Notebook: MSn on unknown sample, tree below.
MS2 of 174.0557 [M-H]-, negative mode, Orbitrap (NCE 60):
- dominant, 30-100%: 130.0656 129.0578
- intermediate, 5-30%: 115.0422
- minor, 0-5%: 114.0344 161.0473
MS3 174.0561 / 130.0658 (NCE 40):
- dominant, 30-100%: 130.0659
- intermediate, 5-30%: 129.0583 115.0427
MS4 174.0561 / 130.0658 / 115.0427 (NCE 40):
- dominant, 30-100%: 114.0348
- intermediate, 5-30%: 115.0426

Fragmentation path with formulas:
C10H8NO2-, minus CO2 gives C9H8N-, minus CH3 gives C8H5N-
1. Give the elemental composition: C10H9NO2
2. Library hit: 5-Methyl-1H-indole-2-carboxylic acid
3. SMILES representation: Cc1ccc2[nH]c(C(=O)O)cc2c1
